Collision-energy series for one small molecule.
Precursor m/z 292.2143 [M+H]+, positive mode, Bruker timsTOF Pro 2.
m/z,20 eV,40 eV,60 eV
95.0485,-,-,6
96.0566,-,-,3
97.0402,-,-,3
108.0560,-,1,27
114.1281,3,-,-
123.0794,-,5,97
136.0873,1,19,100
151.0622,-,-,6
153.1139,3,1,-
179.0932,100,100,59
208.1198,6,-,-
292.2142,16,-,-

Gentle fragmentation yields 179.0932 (C8H11N4O+) as the main ion, while stronger fragmentation makes 136.0873 (C7H10N3+) the main ion.
Note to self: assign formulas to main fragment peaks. 179.0932 C8H11N4O+, 136.0873 C7H10N3+, 123.0794 C8H11O+, 108.0560 C5H6N3+. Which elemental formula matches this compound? C15H25N5O. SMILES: CC1(C)CN(C(=O)NCCc2nnc3n2CCC3)C1(C)C.
